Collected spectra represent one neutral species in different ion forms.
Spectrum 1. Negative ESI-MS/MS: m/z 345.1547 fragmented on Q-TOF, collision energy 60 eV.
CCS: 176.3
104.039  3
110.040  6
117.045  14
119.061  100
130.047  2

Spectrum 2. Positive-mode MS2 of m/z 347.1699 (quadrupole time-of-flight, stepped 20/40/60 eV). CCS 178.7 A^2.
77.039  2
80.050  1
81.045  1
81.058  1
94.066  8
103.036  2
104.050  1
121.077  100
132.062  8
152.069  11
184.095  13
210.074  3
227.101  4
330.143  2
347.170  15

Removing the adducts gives 346.1620 from 345.1547 as [M-H]-, 346.1626 from 347.1699 as [M+H]+.
{"formula": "C15H21F3N4O2", "fragments": "from the [M-H]- precursor, 119.061 C7H7N2-; 117.045 C7H5N2-", "smiles": "COC1(C(F)(F)F)CCN(C(=O)NC2CCCc3cn[nH]c32)CC1"}
